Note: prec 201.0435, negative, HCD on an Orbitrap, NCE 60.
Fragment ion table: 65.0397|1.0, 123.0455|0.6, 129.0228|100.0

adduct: [M-H]-
formula: C8H11ClN2O2
precursor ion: C8H10ClN2O2-
rdbe: 4
smiles: Cc1c(Cl)c(C)nn1C(C)C(=O)O
